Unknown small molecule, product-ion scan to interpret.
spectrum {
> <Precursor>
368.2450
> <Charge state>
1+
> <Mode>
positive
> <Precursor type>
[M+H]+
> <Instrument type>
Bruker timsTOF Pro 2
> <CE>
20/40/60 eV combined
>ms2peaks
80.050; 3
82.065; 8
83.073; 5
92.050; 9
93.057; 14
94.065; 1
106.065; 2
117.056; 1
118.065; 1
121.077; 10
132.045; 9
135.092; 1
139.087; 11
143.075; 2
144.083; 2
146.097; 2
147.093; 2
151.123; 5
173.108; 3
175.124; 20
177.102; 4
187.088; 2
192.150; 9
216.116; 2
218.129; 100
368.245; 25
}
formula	C21H29N5O
smiles	CN(C)Cc1cccc(NC(=O)NC2CCN(Cc3ccccn3)CC2)c1
